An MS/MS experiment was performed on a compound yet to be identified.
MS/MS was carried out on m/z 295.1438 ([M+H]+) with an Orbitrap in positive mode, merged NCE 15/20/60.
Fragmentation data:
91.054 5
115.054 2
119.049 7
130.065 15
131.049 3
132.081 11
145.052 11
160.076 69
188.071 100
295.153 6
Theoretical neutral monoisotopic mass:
294.1368
Proposed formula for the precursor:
C18H19N2O2+
For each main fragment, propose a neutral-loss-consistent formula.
188.071 C11H10NO2+; 160.076 C10H10NO+; 130.065 C9H8N+
m/z 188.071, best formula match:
C11H10NO2+
Loss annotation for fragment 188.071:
C7H9N
Marker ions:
91.054 = benzyl/tropylium
So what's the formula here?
C18H18N2O2
Unsaturation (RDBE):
11
What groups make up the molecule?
amide, lactam, benzene ring
Molecular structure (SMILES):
O=C(CN1CCc2ccccc2C1=O)NCc1ccccc1
